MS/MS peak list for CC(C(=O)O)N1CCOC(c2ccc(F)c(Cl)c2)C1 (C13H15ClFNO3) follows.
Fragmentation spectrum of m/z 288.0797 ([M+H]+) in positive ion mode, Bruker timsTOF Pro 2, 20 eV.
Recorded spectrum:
mz = 116.072 183.038 184.033 198.049 215.051 242.075 288.080
Int. = 2 2 9 3 62 13 100
ann = [C5H10NO2+] [C10H9ClF+] [C9H8ClFN+] [C10H10ClFN+] - [C12H14ClFNO+] [C13H16ClFNO3+]
CCS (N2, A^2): 167.3
